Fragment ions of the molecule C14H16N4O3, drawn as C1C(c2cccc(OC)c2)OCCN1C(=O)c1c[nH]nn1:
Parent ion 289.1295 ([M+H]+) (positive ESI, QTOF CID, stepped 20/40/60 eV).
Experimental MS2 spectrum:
m/z (Th);Abundance;assignment
91.0548;25;C7H7+
96.0197;100;C3H2N3O+
115.0547;34;C9H7+
121.0652;23;C8H9O+
130.0655;29;C9H8N+
139.0616;94;C5H7N4O+
140.0482;40;C10H6N+
146.0619;21;C9H8NO+
147.0743;23;
160.0763;23;C10H10NO+
173.0763;24;
174.0909;34;C11H12NO+
188.1000;30;
289.1295;42;C14H17N4O3+
CCS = 243.8
